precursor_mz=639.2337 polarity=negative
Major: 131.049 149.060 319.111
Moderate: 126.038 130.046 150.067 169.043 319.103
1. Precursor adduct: [2M-H]-
2. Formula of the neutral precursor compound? C16H20N2O3S
3. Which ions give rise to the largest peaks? 169.043 C7H9N2OS-, 149.060 C9H9O2-, 131.049 C9H7O-, 126.038 C6H8NS-
4. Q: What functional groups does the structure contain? amide; phenol; alcohol; benzene ring; thiazole
5. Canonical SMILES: c1cc(CC(CO)NC(=O)c2csc(C(C)C)n2)ccc1O
6. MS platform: Bruker timsTOF Pro 2
7. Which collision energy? 60 eV
8. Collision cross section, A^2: 252.0
